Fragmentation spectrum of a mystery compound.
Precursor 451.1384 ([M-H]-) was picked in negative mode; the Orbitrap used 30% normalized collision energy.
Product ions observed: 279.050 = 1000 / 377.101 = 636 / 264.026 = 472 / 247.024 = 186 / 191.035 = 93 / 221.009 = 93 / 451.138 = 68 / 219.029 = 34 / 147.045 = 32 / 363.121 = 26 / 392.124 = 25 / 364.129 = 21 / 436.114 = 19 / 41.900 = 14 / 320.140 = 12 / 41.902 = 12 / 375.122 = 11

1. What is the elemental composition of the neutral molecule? C25H24O8
2. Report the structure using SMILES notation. COC(=O)C1(Cc2ccc3c(c2)C=CC(C)(C)O3)OC(=O)C(OC)=C1c1ccc(O)c(O)c1
